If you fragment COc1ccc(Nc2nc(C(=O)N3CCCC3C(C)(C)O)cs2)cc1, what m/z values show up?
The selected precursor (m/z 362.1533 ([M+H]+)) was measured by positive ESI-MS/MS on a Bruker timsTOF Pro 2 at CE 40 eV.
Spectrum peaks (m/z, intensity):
• 233.038 → 100 "C11H9N2O2S+"
• 205.044 → 58 "C10H9N2OS+"
• 165.025 → 26 "C8H7NOS+"
• 164.017 → 11 "C8H6NOS+"
• 134.061 → 10
• 190.020 → 9 "C9H6N2OS+"
• 95.086 → 6 "C7H11+"
• 251.050 → 4
